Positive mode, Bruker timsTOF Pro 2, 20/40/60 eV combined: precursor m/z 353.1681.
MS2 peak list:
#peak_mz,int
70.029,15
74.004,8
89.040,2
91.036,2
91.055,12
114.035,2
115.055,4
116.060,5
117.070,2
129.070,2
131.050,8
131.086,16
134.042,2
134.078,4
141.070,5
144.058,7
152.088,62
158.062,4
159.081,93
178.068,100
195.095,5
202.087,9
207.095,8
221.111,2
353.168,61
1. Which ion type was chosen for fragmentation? [M+H]+
2. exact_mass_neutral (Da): 352.1598
3. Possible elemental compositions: C13H25F5N2OS (+0.1 ppm), C18H22F2N2O3 (+2.8 ppm), C14H26F5O2P (+5.0 ppm), C24H20N2O (+9.3 ppm); 57 CHNOPSFCl formulas within 10 ppm
4. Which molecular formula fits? C18H22F2N2O3
5. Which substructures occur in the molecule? urea; benzene ring; morpholine; furan
6. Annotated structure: Cc1oc2ccccc2c1CCNC(=O)N1CCOC(C)(C(F)F)C1
